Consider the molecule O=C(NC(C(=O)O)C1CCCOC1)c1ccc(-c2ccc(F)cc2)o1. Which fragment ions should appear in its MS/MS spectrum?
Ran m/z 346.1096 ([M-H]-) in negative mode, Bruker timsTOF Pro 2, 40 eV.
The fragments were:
141.034   11 <C10H5O->, 160.033   10 <C10H5FO->, 161.041   100 <C10H6FO->, 163.056   6, 187.020   9 <C11H4FO2->, 189.036   11 <C11H6FO2->, 217.054   8, 302.119   13 <C17H17FNO3->
Collision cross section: 188.4
